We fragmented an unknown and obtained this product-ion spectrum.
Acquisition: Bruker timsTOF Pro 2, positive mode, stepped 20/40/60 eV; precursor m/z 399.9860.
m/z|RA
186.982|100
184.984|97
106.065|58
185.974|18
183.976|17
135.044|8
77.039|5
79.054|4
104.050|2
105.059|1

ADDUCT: [M+H]+
FORMULA: C15H14BrNO5S
RDBE: 9
SMILES: COc1ccc(C(=O)O)cc1S(=O)(=O)Nc1ccc(C)cc1Br
